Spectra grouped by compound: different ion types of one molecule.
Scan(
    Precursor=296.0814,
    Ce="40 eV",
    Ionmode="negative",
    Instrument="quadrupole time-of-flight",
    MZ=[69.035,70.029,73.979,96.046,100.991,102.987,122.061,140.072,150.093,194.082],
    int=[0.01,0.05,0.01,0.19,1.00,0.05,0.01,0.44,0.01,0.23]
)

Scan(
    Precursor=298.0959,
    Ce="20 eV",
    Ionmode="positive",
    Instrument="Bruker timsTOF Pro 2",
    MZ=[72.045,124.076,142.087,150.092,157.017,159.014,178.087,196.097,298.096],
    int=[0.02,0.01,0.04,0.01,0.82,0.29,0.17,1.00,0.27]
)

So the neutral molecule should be 297.0887 from 296.0814 as [M-H]-; 297.0886 from 298.0959 as [M+H]+.
1. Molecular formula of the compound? C13H16ClN3O3
2. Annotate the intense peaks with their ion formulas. from the [M-H]- precursor, 194.082 C10H12NO3-, 140.072 C7H10NO2-, 100.991 C3H2ClN2-, 96.046 C5H6NO-, 70.029 C3H4NO-
3. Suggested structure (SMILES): O=C(O)C1CC2CCC1N2C(=O)CCn1cc(Cl)cn1
